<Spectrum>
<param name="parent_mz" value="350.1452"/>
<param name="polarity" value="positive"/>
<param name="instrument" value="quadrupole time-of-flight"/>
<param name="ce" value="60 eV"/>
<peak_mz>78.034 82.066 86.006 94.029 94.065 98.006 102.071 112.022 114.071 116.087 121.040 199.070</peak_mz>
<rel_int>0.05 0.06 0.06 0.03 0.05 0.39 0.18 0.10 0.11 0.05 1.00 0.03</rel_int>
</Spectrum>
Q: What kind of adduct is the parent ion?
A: [M+H]+
Q: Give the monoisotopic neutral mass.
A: 349.1373
Q: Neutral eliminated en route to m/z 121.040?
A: C10H16FN3S
Q: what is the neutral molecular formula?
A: C16H20FN5OS
Q: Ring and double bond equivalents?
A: 9
Q: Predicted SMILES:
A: CN(CC1CC(F)CN1Cc1nccs1)C(=O)Nc1cccnc1
Q: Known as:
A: 3-{[(2S,4S)-4-fluoro-1-[(1,3-thiazol-2-yl)methyl]pyrrolidin-2-yl]methyl}-3-methyl-1-(pyridin-3-yl)urea
